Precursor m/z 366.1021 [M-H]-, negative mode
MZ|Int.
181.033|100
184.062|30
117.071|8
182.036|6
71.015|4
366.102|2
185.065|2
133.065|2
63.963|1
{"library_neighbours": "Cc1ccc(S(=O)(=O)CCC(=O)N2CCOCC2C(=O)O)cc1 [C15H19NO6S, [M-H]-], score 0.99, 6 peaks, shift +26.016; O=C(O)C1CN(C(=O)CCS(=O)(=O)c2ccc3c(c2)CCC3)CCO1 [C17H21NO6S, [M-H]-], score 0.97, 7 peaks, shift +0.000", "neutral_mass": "367.1090", "formula": "C17H21NO6S", "rdbe": "8", "smiles": "O=C(O)C1COCCN1C(=O)CCS(=O)(=O)c1ccc2c(c1)CCC2", "name": "4-[3-(2,3-dihydro-1H-indene-5-sulfonyl)propanoyl]morpholine-3-carboxylic acid", "instrument": "Bruker timsTOF Pro 2", "collision_energy": "stepped 20/40/60 eV", "ccs": "177.7"}
